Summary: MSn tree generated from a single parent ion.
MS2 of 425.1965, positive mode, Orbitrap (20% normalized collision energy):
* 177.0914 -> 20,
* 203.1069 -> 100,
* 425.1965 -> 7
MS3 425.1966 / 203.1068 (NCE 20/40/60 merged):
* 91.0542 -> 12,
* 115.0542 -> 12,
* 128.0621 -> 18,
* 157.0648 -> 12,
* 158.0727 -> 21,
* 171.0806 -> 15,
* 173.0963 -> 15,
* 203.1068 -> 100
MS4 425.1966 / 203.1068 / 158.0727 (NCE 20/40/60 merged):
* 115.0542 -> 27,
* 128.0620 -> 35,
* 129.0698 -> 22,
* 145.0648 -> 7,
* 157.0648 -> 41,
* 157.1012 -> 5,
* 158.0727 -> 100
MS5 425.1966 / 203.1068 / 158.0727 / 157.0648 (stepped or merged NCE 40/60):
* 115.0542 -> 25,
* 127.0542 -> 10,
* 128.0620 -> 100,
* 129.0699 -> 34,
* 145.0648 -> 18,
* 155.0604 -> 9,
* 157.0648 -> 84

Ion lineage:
C25H29O6+, minus C12H14O4 gives C13H15O2+, minus C2H5O gives C11H10O+, minus H gives C11H9O+
- So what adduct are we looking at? [M+H]+
- what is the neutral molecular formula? C25H28O6
- Enter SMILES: COc1c(CC(=O)c2cc3c(cc2O)OC(C)(C)C(O)C3)ccc2c1C=CC(C)(C)O2
- Identify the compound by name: Dihydromunduletone
